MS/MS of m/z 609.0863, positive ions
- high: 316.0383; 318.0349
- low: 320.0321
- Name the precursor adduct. [2M+Na]+
- Molecular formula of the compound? C11H16ClNO4S
- Assign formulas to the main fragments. 316.0383 C11H16ClNNaO4S+
- Instrument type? Bruker timsTOF Pro 2
- Collision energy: 20/40/60 eV combined
- Collision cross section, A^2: 245.4
